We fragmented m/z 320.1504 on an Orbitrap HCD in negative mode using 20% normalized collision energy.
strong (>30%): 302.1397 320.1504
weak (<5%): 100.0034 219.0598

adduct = [M-H]-
candidate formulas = C13H19F4N5 (+0.1 ppm), C17H23NO5 (+0.2 ppm), C18H24FNOS (+4.4 ppm), C10H20FN7O4 (+5.0 ppm); 14 CHNOPSFCl formulas within 5 ppm
formula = C17H23NO5
fragments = 302.1397 C17H20NO4-
groups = carboxylic acid; amide; methoxy; benzene ring
smiles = c1(C2(CNC(=O)CCC(=O)O)CCOCC2)ccc(OC)cc1
